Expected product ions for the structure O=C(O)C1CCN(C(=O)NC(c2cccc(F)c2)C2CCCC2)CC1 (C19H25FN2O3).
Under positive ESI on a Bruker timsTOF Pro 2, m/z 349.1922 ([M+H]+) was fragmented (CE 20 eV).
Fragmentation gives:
masses: [109.0453, 112.0766, 130.0871, 156.0664, 173.0929, 177.1085, 349.1927]
heights: [0.09, 0.11, 1.00, 0.08, 0.09, 0.20, 0.82]
ann: ["C7H6F+", "C6H10NO+", "C6H12NO2+", "C7H10NO3+", "C7H13N2O3+", "C12H14F+", "C19H26FN2O3+"]
Collision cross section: 185.7
